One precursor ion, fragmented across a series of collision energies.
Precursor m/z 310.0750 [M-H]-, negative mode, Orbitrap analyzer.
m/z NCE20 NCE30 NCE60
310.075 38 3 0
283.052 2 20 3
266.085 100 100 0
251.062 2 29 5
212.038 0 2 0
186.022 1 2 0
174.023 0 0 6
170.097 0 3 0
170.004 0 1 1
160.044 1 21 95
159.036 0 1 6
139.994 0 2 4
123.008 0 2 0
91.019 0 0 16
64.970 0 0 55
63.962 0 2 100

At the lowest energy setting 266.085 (C13H16NO3S-) is the base peak; at the highest, 63.962 (O2S-) is.
Fragment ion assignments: 283.052 C12H13NO5S-; 266.085 C13H16NO3S-; 251.062 C12H13NO3S-; 160.044 C6H10NO2S-; 91.019 C6H3O-; 64.970 HO2S-; 63.962 O2S-
Give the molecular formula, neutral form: C14H17NO5S
Proposed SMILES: COc1cc(C(=O)O)ccc1S(=O)(=O)NC1CC=CCC1
